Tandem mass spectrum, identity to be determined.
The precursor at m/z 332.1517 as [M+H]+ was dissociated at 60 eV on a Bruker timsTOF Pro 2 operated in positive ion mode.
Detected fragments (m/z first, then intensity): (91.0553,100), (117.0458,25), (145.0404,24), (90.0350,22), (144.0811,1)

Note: [M+H]+ assumed; M = 332.1517 - 1.0073 = 331.1444 Da.
A 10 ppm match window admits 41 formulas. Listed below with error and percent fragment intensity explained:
C16H18FN5O2 -0.1 ppm, 100%
C17H22N3O2P -1.6 ppm, 100%
C19H17N5O +3.4 ppm, 100%
Equal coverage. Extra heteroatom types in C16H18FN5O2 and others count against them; C19H17N5O stands (+3.4 ppm, RDBE 14).
Fragment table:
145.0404 C8H5N2O+, loss of C11H13N3
117.0458 C7H5N2+, loss of C12H13N3O
91.0553 C7H7+, loss of C12H11N5O; benzyl/tropylium
The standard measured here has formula C19H17N5O and structure O=C(NCc1nccn1Cc1ccccc1)c1cccc2cn[nH]c12.
